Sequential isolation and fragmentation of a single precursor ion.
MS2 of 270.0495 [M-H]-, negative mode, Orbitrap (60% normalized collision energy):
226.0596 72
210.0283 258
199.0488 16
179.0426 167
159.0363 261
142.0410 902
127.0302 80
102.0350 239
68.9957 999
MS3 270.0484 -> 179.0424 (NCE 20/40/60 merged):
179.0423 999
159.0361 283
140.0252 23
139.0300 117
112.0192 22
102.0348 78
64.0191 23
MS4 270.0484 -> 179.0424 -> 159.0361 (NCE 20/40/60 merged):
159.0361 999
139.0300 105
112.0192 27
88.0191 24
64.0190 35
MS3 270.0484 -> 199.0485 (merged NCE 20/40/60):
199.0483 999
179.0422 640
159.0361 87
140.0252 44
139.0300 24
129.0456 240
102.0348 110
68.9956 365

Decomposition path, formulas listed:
C11H7F3N3O2- -(C2H2FNO2)-> C9H5F2N2- -(FH)-> C9H4FN2-
C11H7F3N3O2- -(C2HNO2)-> C9H6F3N2-
{"formula": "C11H8F3N3O2", "smiles": "O=C(O)CNc1nc(C(F)(F)F)nc2ccccc12"}
